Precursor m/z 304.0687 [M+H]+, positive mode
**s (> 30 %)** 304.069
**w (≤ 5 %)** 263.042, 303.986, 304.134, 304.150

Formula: C13H13N5S2
Canonical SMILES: CNc1nc(-c2cccc(-c3csc(NC)n3)n2)cs1
MS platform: Orbitrap ID-X
Collision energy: NCE 20
